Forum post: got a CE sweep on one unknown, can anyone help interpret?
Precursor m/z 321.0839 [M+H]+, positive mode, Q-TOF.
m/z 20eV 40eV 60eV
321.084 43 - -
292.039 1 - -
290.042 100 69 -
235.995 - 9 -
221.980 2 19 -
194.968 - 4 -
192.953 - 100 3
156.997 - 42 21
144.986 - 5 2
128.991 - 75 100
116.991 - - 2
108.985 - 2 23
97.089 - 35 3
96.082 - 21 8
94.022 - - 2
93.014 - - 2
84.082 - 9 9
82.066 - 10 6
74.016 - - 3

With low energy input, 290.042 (C12H14ClFNO2S+) is the prominent product ion; with high energy input, 128.991 (C6H3ClF+) is.
1. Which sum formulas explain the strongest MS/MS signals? 290.042 C12H14ClFNO2S+; 221.980 C7H6ClFNO2S+; 192.953 C6H3ClFO2S+; 128.991 C6H3ClF+; 97.089 C6H11N+; 96.082 C6H10N+; 82.066 C5H8N+
2. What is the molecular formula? C13H18ClFN2O2S
3. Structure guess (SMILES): CNCC1CCN(S(=O)(=O)c2cc(F)ccc2Cl)CC1
